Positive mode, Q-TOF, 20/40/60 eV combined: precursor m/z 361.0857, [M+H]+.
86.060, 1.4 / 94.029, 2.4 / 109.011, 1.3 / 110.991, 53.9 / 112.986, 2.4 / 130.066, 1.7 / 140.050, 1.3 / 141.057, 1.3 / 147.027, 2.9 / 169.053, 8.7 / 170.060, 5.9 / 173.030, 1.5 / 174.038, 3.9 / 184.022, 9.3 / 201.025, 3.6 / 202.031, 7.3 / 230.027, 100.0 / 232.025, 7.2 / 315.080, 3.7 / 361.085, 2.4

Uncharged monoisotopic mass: 360.0780. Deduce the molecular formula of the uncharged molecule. C17H16N2O5S. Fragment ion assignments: 232.025 C11H6NO5+; 230.027 C12H8NO2S+; 202.031 C11H8NOS+; 184.022 C11H6NS+; 110.991 C5H3OS+. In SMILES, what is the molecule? O=C(Nc1cccc(C(=O)N2CCOCC2C(=O)O)c1)c1cccs1.
